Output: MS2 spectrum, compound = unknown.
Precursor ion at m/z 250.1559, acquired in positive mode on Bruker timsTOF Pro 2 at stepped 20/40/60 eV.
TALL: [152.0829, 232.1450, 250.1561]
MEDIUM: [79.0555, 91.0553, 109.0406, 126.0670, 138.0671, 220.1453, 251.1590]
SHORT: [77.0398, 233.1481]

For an [M+H]+ ion, the uncharged species has mass 250.1559 - 1.0073 = 249.1486 Da.
6 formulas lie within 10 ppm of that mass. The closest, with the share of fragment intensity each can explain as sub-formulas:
C10H20FN3O3 -1.0 ppm, 40%
C11H24NO3P -3.0 ppm, 81%
C13H19N3O2 +3.6 ppm, 92%
C8H20ClN7 +7.0 ppm, 48%
best_formula=C13H19N3O2 ppm_error=+3.6 rdbe=6
Fragment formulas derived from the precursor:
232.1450 C13H18N3O+, loss of water (H2O)
220.1453 C12H18N3O+, loss of formaldehyde (CH2O)
152.0829 C7H10N3O+, loss of C6H10O
138.0671 C6H8N3O+, loss of C7H12O
109.0406 C5H5N2O+, loss of C8H15NO
Structural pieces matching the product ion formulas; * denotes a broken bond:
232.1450 *CCC1(*)CCCN(c2nccc(OC)n2)CC1
220.1453 *c1ccnc(N2CCCC3(CCO3)CC2)n1
109.0406 *c1nccc(OC)n1
Annotation: C1COC12CCCN(c1nccc(OC)n1)CC2, C13H19N3O2
